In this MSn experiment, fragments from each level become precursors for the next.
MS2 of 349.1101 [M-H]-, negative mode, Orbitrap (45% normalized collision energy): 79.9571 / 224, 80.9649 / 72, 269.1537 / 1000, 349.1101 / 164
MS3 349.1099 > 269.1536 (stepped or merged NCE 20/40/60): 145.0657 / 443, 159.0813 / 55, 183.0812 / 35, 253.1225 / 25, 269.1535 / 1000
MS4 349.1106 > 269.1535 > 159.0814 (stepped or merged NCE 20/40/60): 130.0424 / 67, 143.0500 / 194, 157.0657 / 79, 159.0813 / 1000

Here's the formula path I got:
C18H21O5S- -(O3S)-> C18H21O2- -(C7H10O)-> C11H11O-
{"formula": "C18H22O5S", "smiles": "CC12CCC3c4ccc(OS(=O)(=O)O)cc4CCC3C1CCC2=O", "name": "Estrone sulfate", "reported_from": "Homo sapiens"}
